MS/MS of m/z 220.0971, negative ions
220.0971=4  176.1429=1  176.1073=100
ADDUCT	[M-H]-
NEUTRAL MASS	221.1052
CANDIDATE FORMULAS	C7H16ClN5O (+0.2 ppm), C6H16N5O2P (+1.0 ppm), C10H17F2NS (-2.7 ppm), C12H15NO3 (-3.7 ppm)
FORMULA	C12H15NO3
SMILES	CC(C)(C)NC(=O)c1ccc(C(=O)O)cc1
INSTRUMENT	Orbitrap ID-X
COLLISION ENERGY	NCE 30%
